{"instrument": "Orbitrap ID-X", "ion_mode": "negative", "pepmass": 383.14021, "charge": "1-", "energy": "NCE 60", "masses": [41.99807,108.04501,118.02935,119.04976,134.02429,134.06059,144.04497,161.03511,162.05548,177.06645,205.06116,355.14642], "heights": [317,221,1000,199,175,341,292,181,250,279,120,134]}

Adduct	[M-H]-
Formula	C21H21FN2O4
Smiles	C1(=O)Nc2cccc(C(=O)NC3(c4ccc(F)cc4)CCOCC3)c2OC1C
